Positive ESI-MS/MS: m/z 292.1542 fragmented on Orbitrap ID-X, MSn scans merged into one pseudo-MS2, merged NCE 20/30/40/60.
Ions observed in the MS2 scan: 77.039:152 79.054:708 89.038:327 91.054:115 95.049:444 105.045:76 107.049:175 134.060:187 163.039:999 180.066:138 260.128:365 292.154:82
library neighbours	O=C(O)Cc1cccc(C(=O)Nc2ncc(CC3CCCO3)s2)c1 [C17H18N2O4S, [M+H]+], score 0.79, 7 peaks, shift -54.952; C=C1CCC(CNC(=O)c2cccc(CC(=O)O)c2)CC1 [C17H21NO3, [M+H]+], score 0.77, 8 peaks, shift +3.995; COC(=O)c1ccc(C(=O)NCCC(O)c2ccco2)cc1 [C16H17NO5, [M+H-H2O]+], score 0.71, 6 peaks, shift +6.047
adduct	[M+H]+
neutral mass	291.1471
candidate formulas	C16H21NO4 (-0.5 ppm), C10H22N5O3P (+3.1 ppm), C9H18FN7O3 (+4.8 ppm); 10 CHNOPSFCl formulas within 5 ppm
formula	C16H21NO4
diagnostic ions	91.054 = benzyl/tropylium; 77.039 = phenyl
smiles	COC1CCCCC1NC(=O)c1cccc(CC(=O)O)c1
